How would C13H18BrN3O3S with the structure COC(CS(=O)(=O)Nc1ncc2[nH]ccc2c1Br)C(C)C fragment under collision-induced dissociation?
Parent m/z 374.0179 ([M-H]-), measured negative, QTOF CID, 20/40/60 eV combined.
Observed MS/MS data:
# 30-100%
165.0582 [C6H13O3S-], 208.9596, 341.9921 [C12H13BrN3O2S-], 374.0180 [C13H17BrN3O3S-]
# 5-30%
78.9198 [Br-], 133.0320 [C5H9O2S-]
# 0-5%
63.9635 [O2S-], 133.0387, 146.0344
